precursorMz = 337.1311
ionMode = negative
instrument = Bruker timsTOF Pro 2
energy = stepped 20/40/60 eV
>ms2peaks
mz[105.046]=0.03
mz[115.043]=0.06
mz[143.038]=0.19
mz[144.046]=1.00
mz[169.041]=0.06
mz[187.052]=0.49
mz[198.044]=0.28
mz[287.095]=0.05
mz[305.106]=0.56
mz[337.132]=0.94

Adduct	[M-H]-
Neutral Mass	338.1379
Formula	C18H18N4O3
Groups	amide; methoxy; benzene ring; pyridine; pyrrolidine; imidazole
Smiles	COC1CC(c2ncc[nH]2)N(C(=O)c2cc(=O)c3ccccc3[nH]2)C1
